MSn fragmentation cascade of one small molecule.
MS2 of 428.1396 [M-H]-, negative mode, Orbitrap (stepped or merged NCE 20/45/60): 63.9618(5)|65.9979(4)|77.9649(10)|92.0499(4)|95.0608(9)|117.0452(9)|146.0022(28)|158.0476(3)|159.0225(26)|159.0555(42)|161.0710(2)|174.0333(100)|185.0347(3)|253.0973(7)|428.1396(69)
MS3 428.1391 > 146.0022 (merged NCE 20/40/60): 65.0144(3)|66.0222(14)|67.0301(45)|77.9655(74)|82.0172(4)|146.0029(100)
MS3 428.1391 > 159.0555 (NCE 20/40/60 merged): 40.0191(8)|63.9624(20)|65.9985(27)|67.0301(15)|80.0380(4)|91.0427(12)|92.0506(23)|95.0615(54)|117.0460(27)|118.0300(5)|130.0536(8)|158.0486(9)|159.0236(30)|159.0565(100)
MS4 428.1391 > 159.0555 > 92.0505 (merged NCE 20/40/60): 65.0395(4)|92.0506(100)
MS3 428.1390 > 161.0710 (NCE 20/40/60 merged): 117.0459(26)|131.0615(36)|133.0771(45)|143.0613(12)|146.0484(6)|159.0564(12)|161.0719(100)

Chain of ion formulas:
C20H22N5O4S- -(C17H18N2O2)-> C3H4N3O2S-
C20H22N5O4S- -(C11H13N3O3S)-> C9H9N2O-
{"formula": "C20H23N5O4S", "smiles": "CCn1cnc(S(=O)(=O)N2CCC(C(=O)Nc3cccc(-c4ccno4)c3)CC2)c1", "name": "1-[(1-ETHYL-1H-IMIDAZOL-4-YL)SULFONYL]-N-[3-(1,2-OXAZOL-5-YL)PHENYL]PIPERIDINE-4-CARBOXAMIDE"}
